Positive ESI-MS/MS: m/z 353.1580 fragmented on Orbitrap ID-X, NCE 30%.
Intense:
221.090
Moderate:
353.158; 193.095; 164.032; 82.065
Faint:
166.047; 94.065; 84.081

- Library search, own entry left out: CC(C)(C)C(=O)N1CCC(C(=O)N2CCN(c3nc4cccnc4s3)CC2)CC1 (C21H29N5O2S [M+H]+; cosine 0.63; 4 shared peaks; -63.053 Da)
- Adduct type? [M+H]+
- Monoisotopic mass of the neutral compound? 352.1511
- Possible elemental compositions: C17H19F3N4O (-1.1 ppm), C13H26FN4O2PS (+2.6 ppm), C14H29ClN4S2 (-4.2 ppm), C14H28N2O4S2 (+4.8 ppm); 29 CHNOPSFCl formulas within 5 ppm
- Molecular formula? C17H19F3N4O
- Which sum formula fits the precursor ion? C17H20F3N4O+
- Main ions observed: 221.090 C9H12F3N2O+, 193.095 C8H12F3N2+, 166.047 C6H7F3NO+, 164.032 C6H5F3NO+, 94.065 C6H8N+, 82.065 C5H8N+
- Top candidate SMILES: Cc1nc2ccccc2n1C1CN(C2CCN(CC(F)(F)F)C2=O)C1
